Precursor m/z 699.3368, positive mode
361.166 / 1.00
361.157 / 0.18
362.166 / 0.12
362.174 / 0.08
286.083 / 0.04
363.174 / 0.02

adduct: [2M+Na]+
neutral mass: 338.1743
formula: C19H22N4O2
instrument: Bruker timsTOF Pro 2
collision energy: 60 eV
ccs: 258.0
